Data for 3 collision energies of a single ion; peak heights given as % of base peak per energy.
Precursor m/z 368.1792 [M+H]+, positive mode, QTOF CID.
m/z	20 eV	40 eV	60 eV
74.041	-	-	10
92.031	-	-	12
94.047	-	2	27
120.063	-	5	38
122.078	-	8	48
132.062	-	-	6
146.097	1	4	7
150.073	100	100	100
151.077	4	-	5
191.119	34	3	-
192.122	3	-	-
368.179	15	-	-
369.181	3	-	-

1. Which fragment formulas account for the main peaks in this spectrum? 150.073 C6H10F2NO+; 122.078 C5H10F2N+; 120.063 C5H8F2N+; 94.047 C3H6F2N+; 92.031 C3H4F2N+
2. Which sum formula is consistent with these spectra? C18H23F2N3O3
3. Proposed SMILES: O=C(NC1CCCN(c2ccccc2)C1=O)C1COCCN1CC(F)F
